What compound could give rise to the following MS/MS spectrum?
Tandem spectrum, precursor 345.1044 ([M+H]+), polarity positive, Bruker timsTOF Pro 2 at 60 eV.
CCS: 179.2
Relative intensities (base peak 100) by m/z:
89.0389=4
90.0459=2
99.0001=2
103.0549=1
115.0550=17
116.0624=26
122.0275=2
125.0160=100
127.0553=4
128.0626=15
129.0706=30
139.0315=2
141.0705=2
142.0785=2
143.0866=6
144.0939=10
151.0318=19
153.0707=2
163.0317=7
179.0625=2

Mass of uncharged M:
344.0961
Which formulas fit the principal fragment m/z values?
129.0706 C10H9+; 125.0160 C7H6Cl+; 116.0624 C9H8+
Any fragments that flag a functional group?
125.0160 = chlorobenzyl
MolecularFormula:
C15H21ClN2O3S
What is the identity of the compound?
N-{2-[2-(3-chlorophenyl)piperidin-1-yl]-2-oxoethyl}ethane-1-sulfonamide
Tentative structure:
C(=O)(CNS(=O)(=O)CC)N1CCCCC1c1cccc(Cl)c1
